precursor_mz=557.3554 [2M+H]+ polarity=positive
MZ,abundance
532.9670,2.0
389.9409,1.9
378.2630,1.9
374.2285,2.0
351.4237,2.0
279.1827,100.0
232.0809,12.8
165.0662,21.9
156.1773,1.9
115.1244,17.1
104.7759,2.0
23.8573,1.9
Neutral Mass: 278.1743
Formula: C14H22N4O2
Fragments: 279.1827 C14H23N4O2+; 165.0662 C8H9N2O2+; 115.1244 C6H15N2+
Smiles: Cc1nc(C)c(CC(=O)N2CC(C)NC(C)C2)c(=O)[nH]1
Name: 5-[2-(3,5-dimethylpiperazin-1-yl)-2-oxoethyl]-2,6-dimethyl-3,4-dihydropyrimidin-4-one
Instrument: Bruker timsTOF Pro 2
Collision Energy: stepped 20/40/60 eV
Ccs: 285.1
